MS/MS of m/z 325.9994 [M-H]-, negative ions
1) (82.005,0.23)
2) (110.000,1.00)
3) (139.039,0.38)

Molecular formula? C14H11Cl2NO4
Compound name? N-(3,4-dichlorophenyl)-5-ethoxy-4-oxo-4H-pyran-2-carboxamide
2D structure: c1oc(C(=O)Nc2ccc(Cl)c(Cl)c2)cc(=O)c1OCC
MS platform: Orbitrap ID-X
Energy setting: 45% (normalized)
